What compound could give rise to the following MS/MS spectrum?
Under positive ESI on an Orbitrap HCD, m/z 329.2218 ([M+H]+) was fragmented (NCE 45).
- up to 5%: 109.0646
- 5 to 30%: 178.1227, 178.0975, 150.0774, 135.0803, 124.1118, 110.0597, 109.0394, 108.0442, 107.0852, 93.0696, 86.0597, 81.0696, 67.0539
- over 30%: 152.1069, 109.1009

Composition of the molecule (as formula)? C20H28N2O2. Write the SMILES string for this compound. O=C(CC1CC2CCC(C1)N2)Nc1ccc(OC2CCCC2)cc1.
